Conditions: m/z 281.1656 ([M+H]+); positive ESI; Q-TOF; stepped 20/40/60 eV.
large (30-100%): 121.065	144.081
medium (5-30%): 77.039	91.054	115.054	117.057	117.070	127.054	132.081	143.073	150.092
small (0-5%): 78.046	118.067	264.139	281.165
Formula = C18H20N2O
Fragments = 150.092 C9H12NO+, 144.081 C10H10N+, 121.065 C8H9O+
Diagnostic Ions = 91.054 = benzyl/tropylium, 77.039 = phenyl
Smiles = c1[nH]c2ccccc2c1CCNCc1cccc(OC)c1
